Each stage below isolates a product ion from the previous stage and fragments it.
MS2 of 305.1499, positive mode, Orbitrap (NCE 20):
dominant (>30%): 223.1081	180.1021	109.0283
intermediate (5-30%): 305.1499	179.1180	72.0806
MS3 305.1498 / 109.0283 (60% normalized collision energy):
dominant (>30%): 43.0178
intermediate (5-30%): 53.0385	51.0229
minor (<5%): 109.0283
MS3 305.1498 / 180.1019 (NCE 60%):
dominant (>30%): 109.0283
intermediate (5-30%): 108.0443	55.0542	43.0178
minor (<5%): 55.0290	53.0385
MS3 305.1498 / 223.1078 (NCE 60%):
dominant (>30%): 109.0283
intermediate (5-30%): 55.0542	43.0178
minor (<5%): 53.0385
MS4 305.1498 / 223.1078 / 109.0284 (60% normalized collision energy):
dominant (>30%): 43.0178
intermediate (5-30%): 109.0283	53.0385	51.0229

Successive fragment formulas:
C16H21N2O4+, minus C10H16N2O2 gives C6H5O2+
C16H21N2O4+, minus C6H7NO2 gives C10H14NO2+
C16H21N2O4+, minus C5H6O gives C11H15N2O3+, minus C5H10N2O gives C6H5O2+
1. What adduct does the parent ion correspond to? [M+H]+
2. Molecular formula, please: C16H20N2O4
3. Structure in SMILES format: Cc1occc1C(=O)NCCCCNC(=O)c1ccoc1C
